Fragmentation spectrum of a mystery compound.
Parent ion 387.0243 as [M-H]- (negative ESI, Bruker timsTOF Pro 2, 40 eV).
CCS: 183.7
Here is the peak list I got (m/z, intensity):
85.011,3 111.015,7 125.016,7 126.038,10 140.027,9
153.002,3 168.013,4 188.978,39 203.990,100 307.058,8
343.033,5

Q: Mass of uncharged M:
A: 388.0318
Q: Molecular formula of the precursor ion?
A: C15H16ClN2O4S2-
Q: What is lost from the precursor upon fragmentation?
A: CO2 (carbon dioxide) to 343.033
Q: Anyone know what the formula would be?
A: C15H17ClN2O4S2
Q: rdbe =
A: 8
Q: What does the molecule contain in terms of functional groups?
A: carboxylic acid; sulfonamide; benzene ring; thiazole; aryl chloride
Q: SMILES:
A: Cc1nc(C)c(CCNS(=O)(=O)c2cc(C)c(Cl)c(C(=O)O)c2)s1
